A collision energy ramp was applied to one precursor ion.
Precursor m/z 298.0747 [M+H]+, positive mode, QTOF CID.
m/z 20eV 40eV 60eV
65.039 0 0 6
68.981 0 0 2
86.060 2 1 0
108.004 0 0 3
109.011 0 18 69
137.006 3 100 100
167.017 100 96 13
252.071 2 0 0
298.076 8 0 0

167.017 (C8H7O2S+) rules the low-energy spectrum, and 137.006 (C7H5OS+) rules the high-energy one.
What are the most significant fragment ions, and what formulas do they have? 167.017 C8H7O2S+, 137.006 C7H5OS+, 109.011 C6H5S+
Anyone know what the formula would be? C13H15NO5S
Compound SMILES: O=C(O)C1CN(C(=O)c2cc3c(s2)CCOC3)CCO1
